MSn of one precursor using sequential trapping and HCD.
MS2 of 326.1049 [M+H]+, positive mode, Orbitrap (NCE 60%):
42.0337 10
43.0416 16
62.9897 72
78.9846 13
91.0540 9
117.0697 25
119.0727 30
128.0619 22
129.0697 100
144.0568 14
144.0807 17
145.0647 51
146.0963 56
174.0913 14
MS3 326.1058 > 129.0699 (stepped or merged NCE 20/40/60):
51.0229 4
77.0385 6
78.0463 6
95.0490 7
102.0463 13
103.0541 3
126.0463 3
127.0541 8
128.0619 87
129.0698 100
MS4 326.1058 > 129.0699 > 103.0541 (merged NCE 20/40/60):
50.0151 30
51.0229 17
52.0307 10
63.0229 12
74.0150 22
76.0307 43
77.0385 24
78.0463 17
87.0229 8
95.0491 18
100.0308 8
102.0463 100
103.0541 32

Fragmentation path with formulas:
C15H20NO5S+ -(C5H11NO5S)-> C10H9+ -(C2H2)-> C8H7+
Question: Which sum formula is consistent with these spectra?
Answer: C15H19NO5S
Question: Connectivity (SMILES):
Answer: CC(C(=O)N1CC(C(=O)O)C(c2ccccc2)C1)S(C)(=O)=O
